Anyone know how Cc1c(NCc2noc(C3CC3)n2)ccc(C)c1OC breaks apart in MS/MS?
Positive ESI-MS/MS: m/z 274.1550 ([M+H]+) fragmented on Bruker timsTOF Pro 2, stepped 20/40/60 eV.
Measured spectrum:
large: m/z 148.077 [C9H10NO+] / 164.108 [C10H14NO+] / 243.137 [C14H17N3O+] / 259.132 [C14H17N3O2+]
medium: m/z 134.097 [C9H12N+] / 147.080 [C10H11O+] / 190.099 [C10H12N3O+] / 206.129 [C11H16N3O+] / 274.156 [C15H20N3O2+]
CCS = 168.6
